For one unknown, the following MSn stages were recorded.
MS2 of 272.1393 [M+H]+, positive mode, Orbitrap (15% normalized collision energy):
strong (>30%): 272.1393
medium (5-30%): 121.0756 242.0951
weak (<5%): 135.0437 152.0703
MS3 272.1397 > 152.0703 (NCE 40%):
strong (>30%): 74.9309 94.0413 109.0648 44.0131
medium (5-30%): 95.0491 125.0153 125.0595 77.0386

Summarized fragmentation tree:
C15H18N3O2+ -(C7H8N2)-> C8H10NO2+
What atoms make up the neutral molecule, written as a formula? C15H17N3O2. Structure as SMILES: COc1cccc(C(=O)NC2CCc3nc[nH]c3C2)c1.
